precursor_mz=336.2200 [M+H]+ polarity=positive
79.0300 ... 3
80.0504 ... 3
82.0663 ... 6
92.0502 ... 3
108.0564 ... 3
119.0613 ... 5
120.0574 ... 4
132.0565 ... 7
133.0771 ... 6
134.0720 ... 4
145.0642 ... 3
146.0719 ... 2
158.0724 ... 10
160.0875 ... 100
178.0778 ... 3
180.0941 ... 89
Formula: C17H26FN5O
Fragments: 180.0941 C9H11FN3+; 82.0663 C5H8N+
Smiles: C(C(=O)N1CCCCC1)N(C)CC1CC(F)CN1c1ccncn1
Name: 2-({[(2S,4S)-4-fluoro-1-(pyrimidin-4-yl)pyrrolidin-2-yl]methyl}(methyl)amino)-1-(piperidin-1-yl)ethan-1-one
Instrument: Bruker timsTOF Pro 2
Collision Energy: 60 eV
Ccs: 180.6
